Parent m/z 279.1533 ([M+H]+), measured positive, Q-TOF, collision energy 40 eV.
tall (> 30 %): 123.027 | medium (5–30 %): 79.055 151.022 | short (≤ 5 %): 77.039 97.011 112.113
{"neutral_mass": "278.1453", "formula": "C15H22N2OS", "fragments": "151.022 C8H7OS+, 123.027 C7H7S+, 79.055 C6H7+", "smiles": "NC(C)C1CCCN(C(=O)c2sccc2C2CC2)C1"}
